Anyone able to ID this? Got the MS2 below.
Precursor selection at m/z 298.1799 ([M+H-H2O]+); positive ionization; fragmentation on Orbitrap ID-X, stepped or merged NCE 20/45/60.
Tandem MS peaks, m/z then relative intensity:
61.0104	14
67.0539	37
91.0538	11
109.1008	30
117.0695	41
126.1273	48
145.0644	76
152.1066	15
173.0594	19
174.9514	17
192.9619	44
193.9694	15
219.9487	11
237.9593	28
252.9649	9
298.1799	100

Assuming [M+H-H2O]+, subtracting the adduct gives 298.1799 + 17.0033 = 315.1832 Da for the neutral.
5 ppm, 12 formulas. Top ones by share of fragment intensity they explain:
C9H23F2N7O3 +0.5 ppm, 51%
C19H25NO3 -0.8 ppm, 67%
C14H26ClN5O +1.9 ppm, 59%
C13H26N5O2P +2.5 ppm, 62%
C12H22FN7O2 +4.1 ppm, 62%
Given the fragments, C19H25NO3 is the most plausible formula (-0.8 ppm; RDBE 8).
Interpreting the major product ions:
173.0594 C11H9O2+, loss of C8H15N
152.1066 C9H14NO+, loss of C10H10O
145.0644 C10H9O+, loss of C9H15NO
126.1273 C8H16N+, loss of C11H8O2
117.0695 C9H9+, loss of C10H15NO2
109.1008 C8H13+, loss of C11H11NO2
67.0539 C5H7+, loss of C14H17NO2
Classification: Phenylpropanoic acids
On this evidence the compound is Mitiglinide (C19H25NO3), SMILES O=C(O)C(CC(=O)N1CC2CCCCC2C1)Cc1ccccc1.
